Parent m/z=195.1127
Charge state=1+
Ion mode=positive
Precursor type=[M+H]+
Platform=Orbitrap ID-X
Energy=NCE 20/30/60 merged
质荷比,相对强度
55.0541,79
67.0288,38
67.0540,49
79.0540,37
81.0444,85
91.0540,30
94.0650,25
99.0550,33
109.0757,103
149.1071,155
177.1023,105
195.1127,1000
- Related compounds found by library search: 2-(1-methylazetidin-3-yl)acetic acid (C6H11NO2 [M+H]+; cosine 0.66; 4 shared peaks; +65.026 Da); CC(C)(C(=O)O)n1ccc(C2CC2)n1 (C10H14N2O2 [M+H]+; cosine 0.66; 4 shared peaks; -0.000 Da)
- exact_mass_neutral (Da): 194.1055
- Molecular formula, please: C10H14N2O2
- Annotate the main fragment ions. 177.1023 C10H13N2O+; 149.1071 C9H13N2+; 109.0757 C6H9N2+
- From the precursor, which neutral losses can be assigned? H2O (water) to 177.1023; CH2O2 (formic acid (or H2O + CO)) to 149.1071
- Structural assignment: O=C(O)c1cc(C2CCCCC2)[nH]n1
